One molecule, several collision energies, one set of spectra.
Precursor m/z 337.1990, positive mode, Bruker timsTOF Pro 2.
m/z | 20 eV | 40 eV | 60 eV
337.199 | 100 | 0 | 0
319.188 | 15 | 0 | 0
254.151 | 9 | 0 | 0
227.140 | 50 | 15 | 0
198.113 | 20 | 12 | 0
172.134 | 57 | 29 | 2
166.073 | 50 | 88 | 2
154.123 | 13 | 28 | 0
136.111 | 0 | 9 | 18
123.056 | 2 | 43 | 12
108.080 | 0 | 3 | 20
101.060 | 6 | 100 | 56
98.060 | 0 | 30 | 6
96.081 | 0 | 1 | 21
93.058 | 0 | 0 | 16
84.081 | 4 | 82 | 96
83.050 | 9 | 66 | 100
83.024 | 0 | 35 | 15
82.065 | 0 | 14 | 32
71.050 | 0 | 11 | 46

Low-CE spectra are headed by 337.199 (C15H25N6O3+); high-CE spectra are headed by 83.050 (C5H7O+).
What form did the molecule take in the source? [M+H]+. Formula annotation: C15H24N6O3. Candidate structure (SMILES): CC1(C)CN(C(=O)NCc2nnnn2C2CC2)CC2(CCOC2)O1.
